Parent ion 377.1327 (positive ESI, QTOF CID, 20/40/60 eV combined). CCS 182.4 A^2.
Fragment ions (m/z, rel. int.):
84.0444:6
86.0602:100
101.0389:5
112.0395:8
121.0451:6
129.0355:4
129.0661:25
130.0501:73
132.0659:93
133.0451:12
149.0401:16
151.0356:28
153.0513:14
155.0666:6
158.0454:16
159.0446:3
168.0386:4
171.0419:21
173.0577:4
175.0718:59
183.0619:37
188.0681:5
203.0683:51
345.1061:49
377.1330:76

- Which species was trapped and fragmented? [M+H]+
- What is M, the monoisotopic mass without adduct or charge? 376.1246
- Formula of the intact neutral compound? C16H19F3N2O5
- Putative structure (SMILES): COCC(NC(=O)N1CCOC(C(=O)O)C1)c1cccc(C(F)(F)F)c1
